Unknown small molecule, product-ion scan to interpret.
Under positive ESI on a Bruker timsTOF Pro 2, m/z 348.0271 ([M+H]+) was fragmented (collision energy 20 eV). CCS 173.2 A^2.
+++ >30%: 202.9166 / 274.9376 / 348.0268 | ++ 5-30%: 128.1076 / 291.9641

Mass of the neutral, [M+H]+ basis: 348.0271 - 1.0073 = 347.0198 Da
Allowing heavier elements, C13H18BrNO3S fits at +2.2 ppm (RDBE 5).
MS2 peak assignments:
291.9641 C9H11BrNO3S+, loss of C4H8
274.9376 C9H8BrO3S+, loss of C4H11N
202.9166 C6H4BrOS+, loss of C7H15NO2
128.1076 C7H14NO+, loss of C6H5BrO2S
The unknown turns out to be 3-(3-bromobenzenesulfonyl)-N-(butan-2-yl)propanamide; its formula is C13H18BrNO3S and its SMILES is O=S(=O)(CCC(=O)NC(C)CC)c1cccc(Br)c1.
